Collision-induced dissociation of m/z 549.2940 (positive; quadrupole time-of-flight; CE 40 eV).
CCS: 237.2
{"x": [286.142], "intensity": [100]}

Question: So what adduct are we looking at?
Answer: [2M+Na]+
Question: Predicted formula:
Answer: C15H21NO3
Question: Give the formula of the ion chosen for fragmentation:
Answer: C30H42N2NaO6+
